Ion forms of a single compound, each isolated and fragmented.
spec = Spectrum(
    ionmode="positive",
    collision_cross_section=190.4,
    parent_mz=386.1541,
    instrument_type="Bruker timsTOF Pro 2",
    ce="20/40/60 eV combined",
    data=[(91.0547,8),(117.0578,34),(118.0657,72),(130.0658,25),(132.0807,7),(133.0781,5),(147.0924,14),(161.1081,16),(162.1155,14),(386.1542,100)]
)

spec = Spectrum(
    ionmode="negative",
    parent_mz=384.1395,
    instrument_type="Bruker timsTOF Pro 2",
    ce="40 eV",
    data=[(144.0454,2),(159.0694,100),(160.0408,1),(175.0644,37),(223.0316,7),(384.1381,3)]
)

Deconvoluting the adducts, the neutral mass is 385.1468 from 386.1541 as [M+H]+, 385.1468 from 384.1395 as [M-H]-.
Q: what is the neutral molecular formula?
C20H23N3O3S
What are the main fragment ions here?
from the [M-H]- precursor, 159.0694 C10H9NO-
Structure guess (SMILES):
CN1CCN(S(=O)(=O)c2ccc3c(c2)C(C)(C)C(=O)N3)c2ccccc2C1
